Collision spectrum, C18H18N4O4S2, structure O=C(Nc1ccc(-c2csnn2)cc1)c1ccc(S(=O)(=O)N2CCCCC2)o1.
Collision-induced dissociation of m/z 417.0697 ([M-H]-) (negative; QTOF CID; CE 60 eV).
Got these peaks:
#Product m/z,int (%),Ion
65.003,10,C4HO-
145.000,4,
146.007,16,
148.046,2,
150.093,7,
174.002,100,
175.010,3,
183.013,2,C8H7O3S-
CCS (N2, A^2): 202.7
